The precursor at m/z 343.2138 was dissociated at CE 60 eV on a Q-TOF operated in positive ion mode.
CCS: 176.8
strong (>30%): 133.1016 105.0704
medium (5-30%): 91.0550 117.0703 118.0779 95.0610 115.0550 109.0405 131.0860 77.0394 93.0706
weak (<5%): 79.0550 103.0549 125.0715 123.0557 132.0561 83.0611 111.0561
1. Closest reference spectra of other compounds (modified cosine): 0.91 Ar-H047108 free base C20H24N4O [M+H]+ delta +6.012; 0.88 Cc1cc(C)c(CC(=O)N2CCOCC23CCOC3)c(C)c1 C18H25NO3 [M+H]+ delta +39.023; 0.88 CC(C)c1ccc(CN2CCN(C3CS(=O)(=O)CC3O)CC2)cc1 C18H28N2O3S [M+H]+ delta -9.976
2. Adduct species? [M+H]+
3. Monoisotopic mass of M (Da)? 342.2056
4. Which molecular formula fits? C19H26N4O2
5. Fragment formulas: 133.1016 C10H13+, 105.0704 C8H9+, 91.0550 C7H7+
6. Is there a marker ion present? 91.0550 = benzyl/tropylium; 77.0394 = phenyl
7. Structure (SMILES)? Cc1cc(C)c(CNC(=O)N2CCOC(c3ccnn3C)C2)c(C)c1
